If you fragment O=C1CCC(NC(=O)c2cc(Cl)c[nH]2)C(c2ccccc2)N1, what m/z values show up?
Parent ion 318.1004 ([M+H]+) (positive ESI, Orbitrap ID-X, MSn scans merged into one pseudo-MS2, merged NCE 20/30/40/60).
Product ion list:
"peak_mz","Int.","ion"
"55.0178","24","C3H3O+"
"65.0385","10",""
"91.0542","53","C7H7+"
"115.0542","7","C9H7+"
"127.9897","23","C5H3ClNO+"
"128.0620","14","C10H8+"
"129.0698","11","C10H9+"
"132.0807","13","C9H10N+"
"146.0964","8","C10H12N+"
"173.1075","10","C11H13N2+"
"174.0914","100","C11H12NO+"
"191.1180","63","C11H15N2O+"
